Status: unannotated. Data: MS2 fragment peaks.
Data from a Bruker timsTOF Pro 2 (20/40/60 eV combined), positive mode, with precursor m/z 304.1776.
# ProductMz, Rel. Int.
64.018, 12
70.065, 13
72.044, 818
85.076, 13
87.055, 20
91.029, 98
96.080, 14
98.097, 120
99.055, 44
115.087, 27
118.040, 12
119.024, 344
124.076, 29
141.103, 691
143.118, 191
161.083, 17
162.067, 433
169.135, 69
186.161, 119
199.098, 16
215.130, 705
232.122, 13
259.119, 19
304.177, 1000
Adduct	[M+H]+
Formula	C15H21N5O2
Smiles	CN(C)C(=O)N1CCN(C(=O)c2cc(C#N)c[nH]2)C(C)(C)C1
Name	4-(4-cyano-1H-pyrrole-2-carbonyl)-N,N,3,3-tetramethylpiperazine-1-carboxamide
